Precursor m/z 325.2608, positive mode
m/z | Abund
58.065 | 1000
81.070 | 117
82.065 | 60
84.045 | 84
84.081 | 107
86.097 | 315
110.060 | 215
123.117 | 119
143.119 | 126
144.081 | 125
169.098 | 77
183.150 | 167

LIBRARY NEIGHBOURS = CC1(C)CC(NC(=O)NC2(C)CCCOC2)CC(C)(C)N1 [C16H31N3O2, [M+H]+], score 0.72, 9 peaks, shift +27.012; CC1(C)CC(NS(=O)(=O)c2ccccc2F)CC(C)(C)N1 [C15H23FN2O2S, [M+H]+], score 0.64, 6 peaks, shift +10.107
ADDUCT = [M+H]+
FORMULA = C17H32N4O2
RDBE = 4
INSTRUMENT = Orbitrap ID-X
COLLISION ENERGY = 60% (normalized)
